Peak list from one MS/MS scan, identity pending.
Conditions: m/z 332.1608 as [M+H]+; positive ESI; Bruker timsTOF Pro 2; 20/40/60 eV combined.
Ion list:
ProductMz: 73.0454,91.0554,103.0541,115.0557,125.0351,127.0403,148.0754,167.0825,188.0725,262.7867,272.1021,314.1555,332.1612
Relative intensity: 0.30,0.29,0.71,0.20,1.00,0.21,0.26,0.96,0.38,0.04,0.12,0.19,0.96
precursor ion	C17H22N3O4+
fragments	167.0825 C8H11N2O2+, 125.0351 C5H5N2O2+, 103.0541 C8H7+
formula	C17H21N3O4
smiles	CC(C)c1noc(CCC(=O)Nc2cccc(CCC(=O)O)c2)n1
